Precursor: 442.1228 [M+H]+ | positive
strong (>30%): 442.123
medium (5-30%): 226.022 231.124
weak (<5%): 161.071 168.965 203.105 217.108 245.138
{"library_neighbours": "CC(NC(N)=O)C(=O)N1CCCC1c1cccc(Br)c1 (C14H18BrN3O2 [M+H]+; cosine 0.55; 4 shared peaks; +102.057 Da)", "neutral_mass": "441.1164", "formula": "C21H24BrN5O", "fragments": "231.124 C12H15N4O+, 226.022 C10H13BrN+, 168.965 C7H6Br+", "groups": "tertiary amine; benzene ring; pyridine; aryl bromide", "smiles": "CCc1noc(-c2cccnc2N2CCCN(Cc3ccc(Br)cc3)CC2)n1", "name": "1-[(4-BROMOPHENYL)METHYL]-4-[3-(3-ETHYL-1,2,4-OXADIAZOL-5-YL)PYRIDIN-2-YL]-1,4-DIAZEPANE", "instrument": "Orbitrap ID-X", "collision_energy": "20% (normalized)"}
